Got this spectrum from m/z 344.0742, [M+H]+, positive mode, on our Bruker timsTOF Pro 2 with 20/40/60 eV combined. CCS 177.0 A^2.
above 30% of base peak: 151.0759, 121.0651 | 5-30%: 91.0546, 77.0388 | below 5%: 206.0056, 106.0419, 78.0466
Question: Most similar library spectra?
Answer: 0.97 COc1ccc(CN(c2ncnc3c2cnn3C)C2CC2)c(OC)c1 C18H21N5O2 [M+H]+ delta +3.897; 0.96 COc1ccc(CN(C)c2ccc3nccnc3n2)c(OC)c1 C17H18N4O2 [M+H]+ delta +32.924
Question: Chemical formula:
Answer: C13H17N3O4S2
Question: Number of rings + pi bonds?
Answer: 7
Question: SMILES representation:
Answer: COc1ccc(CN(C)c2ncc(S(N)(=O)=O)s2)c(OC)c1
